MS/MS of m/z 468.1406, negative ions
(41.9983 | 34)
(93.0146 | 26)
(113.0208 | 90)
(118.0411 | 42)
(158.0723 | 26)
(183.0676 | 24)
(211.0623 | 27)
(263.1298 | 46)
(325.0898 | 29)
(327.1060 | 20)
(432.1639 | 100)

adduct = [M+Cl]-
formula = C24H21F2N5O
neutral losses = ClH (hydrogen chloride) to 432.1639
rdbe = 16
smiles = O=C(c1cc(F)ccc1F)N1CCC2(C1)Nc1cccnc1N=C2NCc1ccccc1
instrument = Orbitrap ID-X, MSn scans merged into one pseudo-MS2
collision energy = NCE 15/20/40/60 merged
